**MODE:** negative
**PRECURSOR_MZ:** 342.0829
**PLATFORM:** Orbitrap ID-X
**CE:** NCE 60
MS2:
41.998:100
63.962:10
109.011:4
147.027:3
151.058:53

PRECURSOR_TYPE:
[M-H]-
Possible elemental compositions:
C15H16ClF2N3O2 (+0.8 ppm), C15H21NO4S2 (-3.0 ppm), C7H14F5N5O5 (-3.9 ppm), C12H23Cl2N3O2S (+4.0 ppm), C11H9F4N9 (-4.5 ppm); 41 CHNOPSFCl formulas within 5 ppm
Formula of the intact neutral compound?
C15H21NO4S2
Fragmentation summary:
151.058 C9H11S-; 109.011 C6H5S-; 63.962 O2S-; 41.998 CNO-
What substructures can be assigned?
amide; sulfonamide; thiophene
Write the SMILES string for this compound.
CC1CCc2sc(C(=O)NS(=O)(=O)CC3CCCO3)cc2C1
